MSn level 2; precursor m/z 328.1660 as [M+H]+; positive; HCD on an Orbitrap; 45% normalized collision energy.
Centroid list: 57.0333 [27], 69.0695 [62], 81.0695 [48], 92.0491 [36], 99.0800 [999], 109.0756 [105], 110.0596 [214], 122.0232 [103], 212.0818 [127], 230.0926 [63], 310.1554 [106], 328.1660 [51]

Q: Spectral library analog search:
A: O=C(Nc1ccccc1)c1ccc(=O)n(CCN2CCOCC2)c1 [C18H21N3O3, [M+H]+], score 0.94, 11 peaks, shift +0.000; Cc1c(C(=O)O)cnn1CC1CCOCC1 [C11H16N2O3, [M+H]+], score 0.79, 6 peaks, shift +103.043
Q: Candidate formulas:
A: C18H21N3O3 (+1.3 ppm), C12H27Cl2N5O (-1.7 ppm), C10H25N5O5S (+3.3 ppm), C14H25F3NO2P (+3.7 ppm), C12H22N7O2P (+4.5 ppm); 17 CHNOPSFCl formulas within 5 ppm
Q: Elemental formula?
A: C18H21N3O3
Q: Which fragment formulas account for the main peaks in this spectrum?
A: 310.1554 C18H20N3O2+; 230.0926 C12H12N3O2+; 212.0818 C12H10N3O+; 122.0232 C6H4NO2+; 110.0596 C6H8NO+; 109.0756 C6H9N2+; 99.0800 C6H11O+; 69.0695 C5H9+
Q: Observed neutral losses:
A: H2O (water) to 310.1554
Q: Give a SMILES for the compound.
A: Cc1cccc(NC(=O)c2ccc(OCC3CCOCC3)nc2)n1
